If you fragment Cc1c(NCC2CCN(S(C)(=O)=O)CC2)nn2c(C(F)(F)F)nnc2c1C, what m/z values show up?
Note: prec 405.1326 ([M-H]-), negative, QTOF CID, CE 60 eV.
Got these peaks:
188.044 999
215.055 649 C8H6F3N4-
214.047 182
230.067 136 C8H7F3N5-
93.997 126 CH4NO2S-
213.039 120 C8H4F3N4-
200.033 104
145.051 77 C7H5N4-
201.039 60
78.974 44 HNO2S-
160.013 36
173.020 30
